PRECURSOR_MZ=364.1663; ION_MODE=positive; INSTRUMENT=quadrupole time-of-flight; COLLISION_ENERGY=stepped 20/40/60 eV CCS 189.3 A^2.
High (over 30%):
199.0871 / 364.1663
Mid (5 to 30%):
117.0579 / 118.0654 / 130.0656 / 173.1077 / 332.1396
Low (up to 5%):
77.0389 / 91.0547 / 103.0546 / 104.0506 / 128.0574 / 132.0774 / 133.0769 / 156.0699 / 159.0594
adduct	[M+H]+
neutral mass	363.1583
candidate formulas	C16H24F3N3OS (-0.5 ppm), C21H21N3O3 (+2.0 ppm), C10H23F2N5O7 (+6.8 ppm), C18H22F5NO (-8.6 ppm); 71 CHNOPSFCl formulas within 10 ppm
formula	C21H21N3O3
fragments	332.1396 C20H18N3O2+, 199.0871 C12H11N2O+, 173.1077 C11H13N2+, 118.0654 C8H8N+, 117.0579 C8H7N+
smiles	COC(=O)c1cccc(NC(=O)c2c(C)nn(-c3ccccc3)c2C)c1C
